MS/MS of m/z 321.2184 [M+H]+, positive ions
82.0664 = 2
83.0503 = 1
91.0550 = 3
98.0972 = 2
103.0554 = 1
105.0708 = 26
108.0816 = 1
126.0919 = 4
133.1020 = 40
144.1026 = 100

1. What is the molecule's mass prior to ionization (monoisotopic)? 320.2100
2. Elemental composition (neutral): C18H28N2O3
3. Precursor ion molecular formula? C18H29N2O3+
4. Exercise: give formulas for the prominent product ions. 144.1026 C7H14NO2+, 133.1020 C10H13+, 126.0919 C7H12NO+, 105.0708 C8H9+
5. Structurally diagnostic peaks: 91.0550 = benzyl/tropylium
6. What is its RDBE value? 6
7. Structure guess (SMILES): CCc1ccc(C(C)NC(=O)C(C)N2CC(O)CC2CO)cc1
8. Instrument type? Bruker timsTOF Pro 2
9. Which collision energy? 40 eV
